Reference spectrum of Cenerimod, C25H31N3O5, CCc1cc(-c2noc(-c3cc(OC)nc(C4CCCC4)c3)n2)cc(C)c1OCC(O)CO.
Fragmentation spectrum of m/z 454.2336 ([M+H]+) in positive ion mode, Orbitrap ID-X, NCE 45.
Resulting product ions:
# m/e	rel. int.	ion
81.0334	2
110.0963	4
176.1072	16	C11H14NO+
177.1149	100	C11H15NO+
204.1021	21
209.1049	12
222.1129	4
454.2336	6	C25H32N3O5+
